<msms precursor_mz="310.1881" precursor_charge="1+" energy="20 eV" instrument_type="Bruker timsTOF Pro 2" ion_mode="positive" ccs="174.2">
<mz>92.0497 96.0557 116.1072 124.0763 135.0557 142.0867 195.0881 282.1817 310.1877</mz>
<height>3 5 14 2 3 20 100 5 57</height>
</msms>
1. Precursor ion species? [M+H]+
2. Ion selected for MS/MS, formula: C14H24N5O3+
3. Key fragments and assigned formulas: 195.0881 C8H11N4O2+; 142.0867 C7H12NO2+; 135.0557 C7H7N2O+; 116.1072 C6H14NO+; 96.0557 C4H6N3+
4. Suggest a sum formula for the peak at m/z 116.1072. C6H14NO+
5. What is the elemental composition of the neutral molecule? C14H23N5O3
6. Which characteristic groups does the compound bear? methoxy, urea, morpholine, pyrrolidine
7. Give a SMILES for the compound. C1C(C)OC(C)CN1C(=O)N1CC(OC)C(c2c[nH]nn2)C1
